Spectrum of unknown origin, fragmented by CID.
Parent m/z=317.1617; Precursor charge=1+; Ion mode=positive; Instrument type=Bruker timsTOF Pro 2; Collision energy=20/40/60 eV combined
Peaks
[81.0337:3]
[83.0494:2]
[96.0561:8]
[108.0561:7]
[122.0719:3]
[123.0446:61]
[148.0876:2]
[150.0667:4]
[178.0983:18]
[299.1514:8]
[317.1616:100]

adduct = [M+H]+
formula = C16H20N4O3
smiles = Cc1cc(C(=O)NC2CCOCC2Nc2ccncn2)c(C)o1
